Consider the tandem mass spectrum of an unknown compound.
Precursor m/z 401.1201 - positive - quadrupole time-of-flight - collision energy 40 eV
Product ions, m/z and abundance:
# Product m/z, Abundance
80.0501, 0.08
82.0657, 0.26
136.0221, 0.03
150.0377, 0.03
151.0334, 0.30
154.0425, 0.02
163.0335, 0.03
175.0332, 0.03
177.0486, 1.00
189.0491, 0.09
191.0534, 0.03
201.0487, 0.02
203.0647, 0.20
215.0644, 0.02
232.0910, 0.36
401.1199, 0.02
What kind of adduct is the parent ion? [M+H]+. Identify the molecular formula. C20H21ClN4OS. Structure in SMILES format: Cc1cccc(Cl)c1NC(=O)CN1CCN(c2nc3ccccc3s2)CC1.
